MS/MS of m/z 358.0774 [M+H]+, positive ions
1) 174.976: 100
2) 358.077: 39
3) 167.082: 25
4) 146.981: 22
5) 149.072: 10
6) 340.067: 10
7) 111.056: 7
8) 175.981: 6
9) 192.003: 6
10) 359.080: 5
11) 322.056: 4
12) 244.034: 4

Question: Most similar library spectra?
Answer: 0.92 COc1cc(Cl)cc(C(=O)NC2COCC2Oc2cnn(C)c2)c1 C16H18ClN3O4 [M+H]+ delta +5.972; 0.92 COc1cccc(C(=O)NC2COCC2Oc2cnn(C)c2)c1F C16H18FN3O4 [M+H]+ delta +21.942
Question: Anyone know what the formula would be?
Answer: C15H14ClF2N3O3
Question: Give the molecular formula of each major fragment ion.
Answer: 174.976 C7H2ClF2O+; 167.082 C8H11N2O2+; 146.981 C6H2ClF2+
Question: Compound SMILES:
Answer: C1OCC(Oc2cnn(C)c2)C1NC(=O)c1ccc(F)c(Cl)c1F
Question: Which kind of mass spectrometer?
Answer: Bruker timsTOF Pro 2
Question: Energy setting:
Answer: stepped 20/40/60 eV
Question: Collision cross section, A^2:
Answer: 177.7
